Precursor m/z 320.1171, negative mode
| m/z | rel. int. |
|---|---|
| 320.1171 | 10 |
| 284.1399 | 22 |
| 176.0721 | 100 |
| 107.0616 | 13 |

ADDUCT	[M+Cl]-
NEUTRAL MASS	285.1477
CANDIDATE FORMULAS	C16H19N3O2 (-0.1 ppm), C13H23ClF3N (+2.1 ppm), C11H20ClN7 (+2.9 ppm); 22 CHNOPSFCl formulas within 10 ppm
FORMULA	C16H19N3O2
FRAGMENTS	284.1399 C16H18N3O2-, 176.0721 C10H10NO2-, 107.0616 C6H7N2-
NEUTRAL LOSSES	ClH (hydrogen chloride) to 284.1399
GROUPS	alcohol; urea; benzene ring; pyridine
SMILES	Cc1cnccc1NC(=O)NCC(O)Cc1ccccc1
NAME	1-(2-hydroxy-3-phenylpropyl)-3-(3-methylpyridin-4-yl)urea
INSTRUMENT	Bruker timsTOF Pro 2
COLLISION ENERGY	20 eV
CCS	249.4
